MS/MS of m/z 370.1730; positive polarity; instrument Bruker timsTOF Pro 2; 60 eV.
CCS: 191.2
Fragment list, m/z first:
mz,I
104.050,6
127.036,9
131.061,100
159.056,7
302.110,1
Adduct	[M+H]+
Formula	C21H21F2N3O
Smiles	c1(CC(=O)N(Cc2cc(F)ccc2F)C2CCCC2)c[nH]c2ncccc12
Name	N-cyclopentyl-N-[(2,5-difluorophenyl)methyl]-2-{1H-pyrrolo[2,3-b]pyridin-3-yl}acetamide
